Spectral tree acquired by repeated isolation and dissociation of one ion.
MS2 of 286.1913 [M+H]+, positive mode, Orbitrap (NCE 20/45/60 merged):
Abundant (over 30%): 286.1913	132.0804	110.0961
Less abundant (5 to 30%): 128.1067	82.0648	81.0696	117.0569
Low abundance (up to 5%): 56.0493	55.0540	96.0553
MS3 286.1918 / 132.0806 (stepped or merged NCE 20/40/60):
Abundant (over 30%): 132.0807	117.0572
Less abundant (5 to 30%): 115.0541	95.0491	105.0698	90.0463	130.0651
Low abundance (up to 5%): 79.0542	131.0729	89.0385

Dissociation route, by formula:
C17H24N3O+, minus C8H14N2O gives C9H10N+
1. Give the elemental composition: C17H23N3O
2. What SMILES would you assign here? O=C(NC1CN2CCC1CC2)C1CCNc2ccccc21
3. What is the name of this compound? N-{1-azabicyclo[2.2.2]octan-3-yl}-1,2,3,4-tetrahydroquinoline-4-carboxamide
